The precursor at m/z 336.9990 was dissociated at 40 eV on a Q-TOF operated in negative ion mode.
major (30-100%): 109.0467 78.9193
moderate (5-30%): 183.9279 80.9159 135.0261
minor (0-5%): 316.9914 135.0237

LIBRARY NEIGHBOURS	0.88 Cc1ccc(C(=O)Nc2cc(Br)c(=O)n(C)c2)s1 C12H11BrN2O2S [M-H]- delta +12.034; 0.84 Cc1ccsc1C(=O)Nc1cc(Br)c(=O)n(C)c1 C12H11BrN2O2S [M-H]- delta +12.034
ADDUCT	[M-H]-
FORMULA	C14H12BrFN2O2
FRAGMENTS	183.9279 C5HBrN2O-, 109.0467 C7H6F-, 78.9193 Br-
DIAGNOSTIC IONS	78.9193 = bromide
SMILES	Cn1cc(NC(=O)Cc2ccccc2F)cc(Br)c1=O
